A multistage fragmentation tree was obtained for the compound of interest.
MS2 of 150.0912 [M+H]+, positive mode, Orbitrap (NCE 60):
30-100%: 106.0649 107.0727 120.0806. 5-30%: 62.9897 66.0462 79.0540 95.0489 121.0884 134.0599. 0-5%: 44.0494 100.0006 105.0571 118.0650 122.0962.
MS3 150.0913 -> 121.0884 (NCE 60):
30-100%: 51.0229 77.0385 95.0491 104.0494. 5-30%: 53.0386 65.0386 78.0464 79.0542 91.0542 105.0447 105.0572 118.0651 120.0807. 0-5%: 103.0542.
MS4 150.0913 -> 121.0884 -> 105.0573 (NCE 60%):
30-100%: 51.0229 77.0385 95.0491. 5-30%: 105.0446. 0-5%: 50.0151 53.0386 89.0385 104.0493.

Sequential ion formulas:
C9H12NO+ -(CHO)-> C8H11N+ -(CH4)-> C7H7N+
Assigned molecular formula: C9H11NO. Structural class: Benzenoids > Benzene and substituted derivatives > Benzoyl derivatives. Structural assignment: CN(C)c1ccc(C=O)cc1. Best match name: 4-(DIMETHYLAMINO)BENZALDEHYDE.
